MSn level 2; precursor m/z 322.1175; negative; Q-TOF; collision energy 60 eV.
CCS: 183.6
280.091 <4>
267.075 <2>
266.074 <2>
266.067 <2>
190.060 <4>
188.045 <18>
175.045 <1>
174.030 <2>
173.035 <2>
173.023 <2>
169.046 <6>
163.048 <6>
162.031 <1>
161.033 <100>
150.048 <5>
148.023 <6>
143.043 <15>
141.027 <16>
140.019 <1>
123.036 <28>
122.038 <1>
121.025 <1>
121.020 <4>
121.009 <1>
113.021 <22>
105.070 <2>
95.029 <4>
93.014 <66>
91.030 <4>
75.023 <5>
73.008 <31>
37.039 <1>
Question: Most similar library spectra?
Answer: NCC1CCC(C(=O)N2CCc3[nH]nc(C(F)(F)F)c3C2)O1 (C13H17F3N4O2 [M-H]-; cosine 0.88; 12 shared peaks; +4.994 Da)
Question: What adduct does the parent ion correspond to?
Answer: [M-H]-
Question: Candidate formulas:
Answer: C16H16F3N3O (+0.7 ppm), C13H18ClN7O (-4.2 ppm), C14H21F3NO2P (-4.4 ppm), C14H24ClFNO2P (+9.5 ppm), C12H21NO9 (+9.7 ppm); 45 CHNOPSFCl formulas within 10 ppm
Question: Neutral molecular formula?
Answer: C16H16F3N3O
Question: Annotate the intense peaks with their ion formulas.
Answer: 188.045 C7H5F3N3-, 161.033 C6H4F3N2-, 141.027 C6H3F2N2-, 123.036 C6H4FN2-, 73.008 C6H-
Question: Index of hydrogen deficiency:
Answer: 9
Question: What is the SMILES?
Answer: Cc1ccccc1CC(=O)N1CCc2[nH]nc(C(F)(F)F)c2C1
